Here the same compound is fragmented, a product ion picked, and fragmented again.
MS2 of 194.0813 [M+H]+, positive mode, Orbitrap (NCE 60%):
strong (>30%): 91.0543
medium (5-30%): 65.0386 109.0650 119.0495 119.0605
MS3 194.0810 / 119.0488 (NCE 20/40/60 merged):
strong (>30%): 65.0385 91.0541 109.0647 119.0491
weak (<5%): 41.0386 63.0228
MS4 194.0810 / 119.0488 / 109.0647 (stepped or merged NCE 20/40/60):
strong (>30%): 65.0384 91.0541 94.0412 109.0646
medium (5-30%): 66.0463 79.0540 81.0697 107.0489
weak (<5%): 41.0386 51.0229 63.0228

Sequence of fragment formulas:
C10H12NO3+, minus C2H5NO2 gives C8H7O+
Question: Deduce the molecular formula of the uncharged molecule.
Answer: C10H11NO3
Question: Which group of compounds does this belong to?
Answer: Organic acids and derivatives > Carboxylic acids and derivatives
Question: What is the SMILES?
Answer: Cc1cccc(C(=O)NCC(=O)O)c1
Question: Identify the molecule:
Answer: 3-Methylhippuric acid
